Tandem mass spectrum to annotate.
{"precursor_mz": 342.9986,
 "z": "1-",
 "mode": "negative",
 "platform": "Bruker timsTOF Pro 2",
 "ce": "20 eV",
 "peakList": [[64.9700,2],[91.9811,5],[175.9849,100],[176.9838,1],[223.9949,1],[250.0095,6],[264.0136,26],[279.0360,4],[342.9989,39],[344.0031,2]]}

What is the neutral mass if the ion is [M-H]-? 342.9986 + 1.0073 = 344.0059 Da.
Formula: C13H13ClN2O3S2, +0.8 ppm, RDBE 8 (one of 144 candidates at 10 ppm).
Can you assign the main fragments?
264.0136 C12H10NO2S2-, loss of CH2ClNO
250.0095 C12H9ClNOS-, loss of CH3NO2S
175.9849 C5H6NO2S2-, loss of C8H6ClNO
91.9811 CH2NO2S-, loss of C12H10ClNOS
What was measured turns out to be CNS(=O)(=O)c1csc(C(=O)NCc2cccc(Cl)c2)c1, i.e. C13H13ClN2O3S2.
